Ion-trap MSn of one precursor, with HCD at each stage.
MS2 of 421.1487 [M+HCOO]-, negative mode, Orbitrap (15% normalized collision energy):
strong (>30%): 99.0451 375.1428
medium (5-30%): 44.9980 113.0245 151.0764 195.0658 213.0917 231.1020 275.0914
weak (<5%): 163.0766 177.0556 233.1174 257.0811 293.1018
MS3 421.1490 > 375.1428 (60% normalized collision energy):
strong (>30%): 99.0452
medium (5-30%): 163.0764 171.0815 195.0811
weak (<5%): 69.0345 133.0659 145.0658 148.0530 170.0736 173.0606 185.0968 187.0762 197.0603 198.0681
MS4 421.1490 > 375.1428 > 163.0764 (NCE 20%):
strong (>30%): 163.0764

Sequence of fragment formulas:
C21H25O9- -(CH2O2)-> C20H23O7-
{"formula": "C20H24O7", "smiles": "C=C1C(=O)CC2OC2(C)CC2OC(=O)C(=C)C2C(O)C1OC(=O)C(C)=CC"}
